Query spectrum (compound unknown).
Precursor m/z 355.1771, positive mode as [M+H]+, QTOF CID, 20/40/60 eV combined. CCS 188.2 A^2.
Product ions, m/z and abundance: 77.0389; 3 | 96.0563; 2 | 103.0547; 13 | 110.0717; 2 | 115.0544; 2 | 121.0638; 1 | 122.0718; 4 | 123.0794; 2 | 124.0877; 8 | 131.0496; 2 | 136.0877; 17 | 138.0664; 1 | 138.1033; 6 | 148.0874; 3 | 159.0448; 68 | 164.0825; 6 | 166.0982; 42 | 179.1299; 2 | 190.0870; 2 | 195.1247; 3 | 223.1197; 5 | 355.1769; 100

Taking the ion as [M+H]+, the neutral mass is 355.1771 - 1.0073 = 354.1698 Da.
With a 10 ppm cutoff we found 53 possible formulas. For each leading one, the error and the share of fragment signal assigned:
C12H22N10OS -0.1 ppm, 100%
C16H23FN4O4 -1.4 ppm, 100%
C19H22N4O3 +1.8 ppm, 100%
C17H27N2O4P -2.9 ppm, 100%
Candidate C19H22N4O3 preferred (+1.8 ppm, RDBE 11); candidates such as C12H22N10OS achieve the same coverage only with more heteroatom kinds.
Fragment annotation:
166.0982 C8H12N3O+, loss of C11H11NO2
159.0448 C10H7O2+, loss of C9H16N4O
136.0877 C7H10N3+, loss of C12H13NO3
124.0877 C6H10N3+, loss of C13H13NO3
103.0547 C8H7+, loss of C11H16N4O3
Identified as N,3-dimethyl-N-{[(2S,3S)-3-(3-methyl-1H-1,2,4-triazol-5-yl)oxolan-2-yl]methyl}-1-benzofuran-2-carboxamide (C19H22N4O3); SMILES: Cc1n[nH]c(C2CCOC2CN(C)C(=O)c2oc3ccccc3c2C)n1
